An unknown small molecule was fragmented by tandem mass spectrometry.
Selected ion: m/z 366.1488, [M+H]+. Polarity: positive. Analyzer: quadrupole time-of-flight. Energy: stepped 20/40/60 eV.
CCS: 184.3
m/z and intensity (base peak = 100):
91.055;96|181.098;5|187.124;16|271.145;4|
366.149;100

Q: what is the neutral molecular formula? C17H23N3O4S. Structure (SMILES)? CCOC(=O)C(NS(C)(=O)=O)c1c(C)nn(Cc2ccccc2)c1C.
